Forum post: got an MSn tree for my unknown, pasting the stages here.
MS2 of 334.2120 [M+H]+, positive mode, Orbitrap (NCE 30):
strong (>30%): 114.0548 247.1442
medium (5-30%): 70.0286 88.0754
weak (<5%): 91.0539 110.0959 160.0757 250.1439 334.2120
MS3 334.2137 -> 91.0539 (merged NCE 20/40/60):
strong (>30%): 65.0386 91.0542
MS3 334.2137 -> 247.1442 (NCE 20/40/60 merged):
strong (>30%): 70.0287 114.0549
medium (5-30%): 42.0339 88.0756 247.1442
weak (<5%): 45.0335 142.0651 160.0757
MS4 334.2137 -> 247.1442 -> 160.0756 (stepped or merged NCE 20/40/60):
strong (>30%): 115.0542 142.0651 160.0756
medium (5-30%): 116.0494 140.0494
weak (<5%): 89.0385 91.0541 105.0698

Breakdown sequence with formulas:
C18H28N3O3+ -(C11H21N3O3)-> C7H7+
C18H28N3O3+ -(C4H9NO)-> C14H19N2O2+ -(C4H9NO)-> C10H10NO+
FORMULA: C18H27N3O3
SMILES: Cc1cccc(C(CNC(=O)N2CCOCC2)N2CCOCC2)c1
